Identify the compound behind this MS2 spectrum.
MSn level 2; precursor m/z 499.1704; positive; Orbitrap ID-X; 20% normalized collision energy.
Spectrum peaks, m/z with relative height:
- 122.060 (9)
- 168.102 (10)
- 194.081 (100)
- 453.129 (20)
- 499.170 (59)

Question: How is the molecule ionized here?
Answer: [M+H]+
Question: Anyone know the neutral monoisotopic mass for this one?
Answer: 498.1627
Question: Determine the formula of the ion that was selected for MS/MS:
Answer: C24H22F3N6O3+
Question: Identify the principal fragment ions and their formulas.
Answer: 453.129 C22H16F3N6O2+, 194.081 C10H12NO3+, 168.102 C9H14NO2+, 122.060 C7H8NO+
Question: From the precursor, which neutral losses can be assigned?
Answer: C2H6O (ethanol) to 453.129
Question: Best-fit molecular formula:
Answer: C24H21F3N6O3
Question: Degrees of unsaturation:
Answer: 16
Question: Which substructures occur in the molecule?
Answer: amide; pyridine; pyrazole; trifluoromethyl
Question: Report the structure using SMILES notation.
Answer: CCOCCn1cc(C(=O)Nc2ccc(-n3nc(-c4cccnc4)cc3C(F)(F)F)cn2)ccc1=O
